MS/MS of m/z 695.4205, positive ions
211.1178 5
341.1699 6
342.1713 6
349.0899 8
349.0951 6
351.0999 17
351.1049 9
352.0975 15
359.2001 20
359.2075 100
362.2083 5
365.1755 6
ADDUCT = [2M+Na]+
NEUTRAL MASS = 336.2161
FORMULA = C17H28N4O3
GROUPS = alcohol; methoxy; urea; piperidine; pyrazole
SMILES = COC1(CO)CCCN(C(=O)NCc2c(C3CCC3)cnn2C)C1
INSTRUMENT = Bruker timsTOF Pro 2
COLLISION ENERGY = 40 eV
CCS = 250.2
